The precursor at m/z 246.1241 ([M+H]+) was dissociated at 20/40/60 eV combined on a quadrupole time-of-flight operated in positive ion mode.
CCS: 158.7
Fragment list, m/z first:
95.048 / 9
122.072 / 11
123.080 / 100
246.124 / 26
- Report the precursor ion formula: C13H16N3O2+
- Assign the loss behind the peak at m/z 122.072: C7H8O2
- Molecular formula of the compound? C13H15N3O2
- Detected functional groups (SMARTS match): methoxy, benzene ring
- Suggested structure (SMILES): COc1ccc(OCc2nnc3n2CCC3)cc1
